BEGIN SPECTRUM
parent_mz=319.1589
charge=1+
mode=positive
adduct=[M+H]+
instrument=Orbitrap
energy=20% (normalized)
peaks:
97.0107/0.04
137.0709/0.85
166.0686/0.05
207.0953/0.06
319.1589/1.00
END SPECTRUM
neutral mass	318.1514
precursor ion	C16H23N4OS+
fragments	166.0686 C9H12NS+, 137.0709 C7H9N2O+, 97.0107 C5H5S+
formula	C16H22N4OS
rdbe	8
groups	amide; tertiary amine; pyrrolidine; thiophene; pyrazole
smiles	Cc1nn(C)c(C)c1C(=O)NC1CCN(Cc2ccsc2)C1
